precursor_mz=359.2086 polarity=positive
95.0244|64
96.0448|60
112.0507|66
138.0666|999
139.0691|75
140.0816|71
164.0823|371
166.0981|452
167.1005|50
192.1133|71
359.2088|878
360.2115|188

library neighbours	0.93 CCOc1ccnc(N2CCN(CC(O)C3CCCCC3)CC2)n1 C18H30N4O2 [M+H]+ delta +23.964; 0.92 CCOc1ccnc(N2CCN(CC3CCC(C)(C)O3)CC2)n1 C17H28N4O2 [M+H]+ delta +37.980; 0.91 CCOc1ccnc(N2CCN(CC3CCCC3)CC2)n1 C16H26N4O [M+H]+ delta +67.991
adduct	[M+H]+
formula	C19H26N4O3
fragments	192.1133 C10H14N3O+; 166.0981 C8H12N3O+; 164.0823 C8H10N3O+; 140.0816 C6H10N3O+; 138.0666 C6H8N3O+; 95.0244 C4H3N2O+
groups	methoxy, tertiary amine, benzene ring, piperazine, pyrimidine
smiles	CCOc1ccnc(N2CCN(CCOc3ccccc3OC)CC2)n1
instrument	Bruker timsTOF Pro 2
collision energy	20/40/60 eV combined
ccs	189.6
